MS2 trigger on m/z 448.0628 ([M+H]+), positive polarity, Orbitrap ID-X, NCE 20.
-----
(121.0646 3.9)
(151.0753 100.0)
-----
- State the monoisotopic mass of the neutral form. 447.0559
- Neutral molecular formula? C19H17N3O6S2
- Write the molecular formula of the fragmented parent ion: C19H18N3O6S2+
- Fragment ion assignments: 151.0753 C9H11O2+, 121.0646 C8H9O+
- Substructures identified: methoxy, sulfonamide, benzene ring, thiazole
- Translate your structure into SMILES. COc1ccc(CN(c2nccs2)S(=O)(=O)c2ccc3[nH]c(=O)oc3c2)c(OC)c1
